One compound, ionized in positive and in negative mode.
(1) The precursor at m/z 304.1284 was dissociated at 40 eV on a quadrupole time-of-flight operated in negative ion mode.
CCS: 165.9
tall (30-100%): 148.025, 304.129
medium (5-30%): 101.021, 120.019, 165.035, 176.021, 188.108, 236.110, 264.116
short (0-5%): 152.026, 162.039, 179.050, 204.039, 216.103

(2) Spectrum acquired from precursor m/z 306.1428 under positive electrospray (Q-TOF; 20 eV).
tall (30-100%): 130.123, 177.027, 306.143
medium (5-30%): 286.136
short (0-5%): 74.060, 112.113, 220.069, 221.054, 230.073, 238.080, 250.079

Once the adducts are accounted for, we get 305.1357 from 304.1284 as [M-H]-; 305.1355 from 306.1428 as [M+H]+.
1. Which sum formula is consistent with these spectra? C13H18F3N3O2
2. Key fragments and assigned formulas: from the [M+H]+ precursor, 286.136 C13H18F2N3O2+; 238.080 C8H11F3N3O2+; 221.054 C8H8F3N2O2+; 177.027 C6H4F3N2O+; 130.123 C7H16NO+
3. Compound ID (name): 4-[5-methyl-3-(trifluoromethyl)-1H-pyrazole-4-carbonyl]-2-propylmorpholine
4. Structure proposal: CCCC1CN(C(=O)c2c(C(F)(F)F)n[nH]c2C)CCO1
